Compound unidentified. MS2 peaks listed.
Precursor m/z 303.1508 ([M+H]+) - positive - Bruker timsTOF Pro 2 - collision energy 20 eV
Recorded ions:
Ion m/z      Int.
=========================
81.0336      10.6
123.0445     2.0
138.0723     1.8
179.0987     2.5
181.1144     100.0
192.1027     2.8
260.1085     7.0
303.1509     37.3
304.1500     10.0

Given [M+H]+, one obtains M = 303.1508 - 1.0073 = 302.1435 Da.
Within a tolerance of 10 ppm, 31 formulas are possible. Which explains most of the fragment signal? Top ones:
C18H23O2P -0.1 ppm, 84%
C17H19FN2O2 +1.5 ppm, 93%
C14H20F2N2O3 -2.2 ppm, 88%
C14H23FN2O2S -9.6 ppm, 88%
Formula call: C17H19FN2O2 | +1.5 ppm | RDBE 9
My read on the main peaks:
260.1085 C15H15FNO2+, loss of C2H5N
181.1144 C10H14FN2+, loss of C7H6O2
81.0336 C5H5O+, loss of C12H15FN2O
ID: c1cc(N2CCN(C(=O)CCc3ccco3)CC2)ccc1F  FORMULA: C17H19FN2O2
